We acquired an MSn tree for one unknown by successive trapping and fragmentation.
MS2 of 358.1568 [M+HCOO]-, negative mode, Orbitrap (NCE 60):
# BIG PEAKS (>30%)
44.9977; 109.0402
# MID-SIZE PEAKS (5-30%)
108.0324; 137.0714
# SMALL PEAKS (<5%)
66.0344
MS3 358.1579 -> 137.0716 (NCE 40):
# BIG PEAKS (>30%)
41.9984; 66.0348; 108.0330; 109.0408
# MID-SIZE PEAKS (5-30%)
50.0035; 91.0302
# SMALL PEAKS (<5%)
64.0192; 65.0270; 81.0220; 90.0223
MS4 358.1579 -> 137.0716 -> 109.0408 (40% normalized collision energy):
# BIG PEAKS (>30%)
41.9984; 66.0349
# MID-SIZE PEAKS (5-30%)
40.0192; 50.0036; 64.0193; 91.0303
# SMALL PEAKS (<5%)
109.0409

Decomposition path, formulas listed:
C16H22F2N3O4- -(C9H13F2NO3)-> C7H9N2O- -(C2H4)-> C5H5N2O-
Question: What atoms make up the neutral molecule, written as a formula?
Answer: C15H21F2N3O2
Question: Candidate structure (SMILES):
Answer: c1ccc(OCC)nc1NC(=O)NC1(C)CCC(F)(F)CC1
